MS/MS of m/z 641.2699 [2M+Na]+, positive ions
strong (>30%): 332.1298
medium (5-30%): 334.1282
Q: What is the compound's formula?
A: C16H23NO3S
Q: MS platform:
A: Bruker timsTOF Pro 2
Q: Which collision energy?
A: 40 eV
Q: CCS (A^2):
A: 238.9
